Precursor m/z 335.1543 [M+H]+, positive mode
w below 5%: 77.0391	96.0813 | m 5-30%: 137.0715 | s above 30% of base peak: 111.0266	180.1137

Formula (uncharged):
C16H22N4O2S
Which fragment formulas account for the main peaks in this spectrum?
180.1137 C9H14N3O+, 137.0715 C7H9N2O+, 111.0266 C6H7S+, 77.0391 C6H5+
SMILES:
Cc1noc(C2CCN(CC(=O)NC(C)c3cccs3)CC2)n1
Instrument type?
Bruker timsTOF Pro 2
Energy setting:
40 eV
Collision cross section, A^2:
185.5
